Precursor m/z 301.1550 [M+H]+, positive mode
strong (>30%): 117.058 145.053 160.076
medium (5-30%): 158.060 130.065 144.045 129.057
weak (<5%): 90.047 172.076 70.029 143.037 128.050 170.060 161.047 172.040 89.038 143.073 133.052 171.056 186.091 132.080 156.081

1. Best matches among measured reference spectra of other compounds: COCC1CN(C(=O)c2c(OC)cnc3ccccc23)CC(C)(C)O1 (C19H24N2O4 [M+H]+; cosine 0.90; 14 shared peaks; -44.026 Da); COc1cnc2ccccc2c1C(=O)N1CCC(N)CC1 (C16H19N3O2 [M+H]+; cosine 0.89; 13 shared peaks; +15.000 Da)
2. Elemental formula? C17H20N2O3
3. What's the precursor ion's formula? C17H21N2O3+
4. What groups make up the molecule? amide, methoxy, benzene ring, pyridine
5. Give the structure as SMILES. COc1cnc2ccccc2c1C(=O)N1CCOCCC1C
6. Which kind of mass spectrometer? Bruker timsTOF Pro 2
7. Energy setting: 60 eV
8. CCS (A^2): 168.0
